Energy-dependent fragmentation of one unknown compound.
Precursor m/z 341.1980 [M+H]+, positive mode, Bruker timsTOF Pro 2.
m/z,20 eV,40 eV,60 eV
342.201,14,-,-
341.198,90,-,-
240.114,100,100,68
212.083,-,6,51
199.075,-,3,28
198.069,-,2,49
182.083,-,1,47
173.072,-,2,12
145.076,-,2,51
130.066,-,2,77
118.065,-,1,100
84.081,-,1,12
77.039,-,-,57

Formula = C19H24N4O2
Smiles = Cc1c(C2CC2)nn(-c2ccccc2)c1NC(=O)N1CCCC(O)C1
Name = N-(3-cyclopropyl-4-methyl-1-phenyl-1H-pyrazol-5-yl)-3-hydroxypiperidine-1-carboxamide
